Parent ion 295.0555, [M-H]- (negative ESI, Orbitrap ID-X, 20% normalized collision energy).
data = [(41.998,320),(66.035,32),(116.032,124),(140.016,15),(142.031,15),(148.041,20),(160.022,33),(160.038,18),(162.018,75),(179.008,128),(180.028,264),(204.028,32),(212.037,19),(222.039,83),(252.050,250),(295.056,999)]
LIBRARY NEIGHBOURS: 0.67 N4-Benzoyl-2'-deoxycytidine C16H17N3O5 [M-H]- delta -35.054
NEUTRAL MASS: 296.0620
CANDIDATE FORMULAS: C9H17F4O2PS (+1.6 ppm), C8H14ClFN6OS (+1.8 ppm), C11H7F3N6O (-1.9 ppm), C10H11F3N2O5 (+2.6 ppm), C10H14F2N2O4S (-4.9 ppm); 33 CHNOPSFCl formulas within 5 ppm
FORMULA: C10H11F3N2O5
CLASS: Pyrimidine nucleosides / Pyrimidine 2-deoxyribonucleosides
NAME: Trifluridine
SMILES: O=c1[nH]c(=O)n(C2CC(O)C(CO)O2)cc1C(F)(F)F
